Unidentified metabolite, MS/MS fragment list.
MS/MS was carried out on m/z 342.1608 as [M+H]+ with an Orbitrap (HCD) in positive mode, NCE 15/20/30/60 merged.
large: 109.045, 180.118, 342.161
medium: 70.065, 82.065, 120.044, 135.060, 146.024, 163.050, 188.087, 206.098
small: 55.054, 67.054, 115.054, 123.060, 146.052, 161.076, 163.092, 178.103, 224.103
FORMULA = C19H20FN3O2
SMILES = NC(=O)c1ccc(NC(=O)N2CCCC2Cc2ccc(F)cc2)cc1
